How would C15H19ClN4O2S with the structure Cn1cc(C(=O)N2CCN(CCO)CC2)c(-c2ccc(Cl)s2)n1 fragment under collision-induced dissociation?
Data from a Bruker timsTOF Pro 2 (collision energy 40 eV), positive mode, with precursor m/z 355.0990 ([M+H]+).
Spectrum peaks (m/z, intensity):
m/z	183.963	189.013	190.020	196.995	224.989
I(rel)	4	6	5	7	100
ion	-	C9H5N2OS+	-	C8H6ClN2S+	C9H6ClN2OS+
